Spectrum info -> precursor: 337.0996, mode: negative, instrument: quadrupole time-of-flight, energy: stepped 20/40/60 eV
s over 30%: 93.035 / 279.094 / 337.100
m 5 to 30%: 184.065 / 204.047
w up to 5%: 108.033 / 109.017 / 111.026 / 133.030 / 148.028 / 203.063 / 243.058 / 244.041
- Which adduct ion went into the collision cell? [M-H]-
- Name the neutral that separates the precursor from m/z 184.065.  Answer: C8H6FO2
- Formula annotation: C19H15FN2O3
- What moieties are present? amide, benzene ring, pyridine, aryl fluoride
- 2D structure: O=C(COc1ccccc1)Nc1ccc(Oc2ccc(F)cc2)nc1
